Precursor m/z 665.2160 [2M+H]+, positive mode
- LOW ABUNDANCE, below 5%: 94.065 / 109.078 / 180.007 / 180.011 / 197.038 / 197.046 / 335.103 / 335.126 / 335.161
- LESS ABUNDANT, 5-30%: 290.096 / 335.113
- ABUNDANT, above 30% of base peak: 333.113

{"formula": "C14H16N6O2S", "smiles": "Cc1cc(S(=O)(=O)NC2CCc3nnnn3CC2)ccc1C#N", "name": "4-cyano-3-methyl-N-{5H,6H,7H,8H,9H-[1,2,3,4]tetrazolo[1,5-a]azepin-7-yl}benzene-1-sulfonamide", "instrument": "Bruker timsTOF Pro 2", "collision_energy": "40 eV", "ccs": "244.8"}
